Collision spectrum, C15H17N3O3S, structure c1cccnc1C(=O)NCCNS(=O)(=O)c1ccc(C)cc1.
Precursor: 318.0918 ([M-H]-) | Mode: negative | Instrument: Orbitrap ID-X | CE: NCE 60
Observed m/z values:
170.0271:100 "C7H8NO2S-"; 106.0654:63; 41.9980:12 "CNO-"; 79.9805:8 "H2NO2S-"; 107.0495:6; 121.0396:4 "C6H5N2O-"
